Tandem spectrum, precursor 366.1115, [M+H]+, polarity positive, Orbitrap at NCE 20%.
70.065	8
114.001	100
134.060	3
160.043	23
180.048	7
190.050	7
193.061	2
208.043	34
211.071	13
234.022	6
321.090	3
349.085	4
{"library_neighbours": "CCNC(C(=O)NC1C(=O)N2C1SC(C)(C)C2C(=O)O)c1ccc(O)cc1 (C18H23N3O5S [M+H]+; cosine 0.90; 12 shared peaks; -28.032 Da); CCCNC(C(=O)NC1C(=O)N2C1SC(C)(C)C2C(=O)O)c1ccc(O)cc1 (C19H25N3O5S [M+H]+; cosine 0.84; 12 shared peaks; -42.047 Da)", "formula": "C16H19N3O5S", "fragments": "208.043 C10H10NO2S+, 160.043 C6H10NO2S+, 114.001 C4H4NOS+", "name": "amoxicillin", "smiles": "CC1(C)SC2C(NC(=O)C(N)c3ccc(O)cc3)C(=O)N2C1C(=O)O", "reported_from": "Podophyllum peltatum, Arundo donax"}
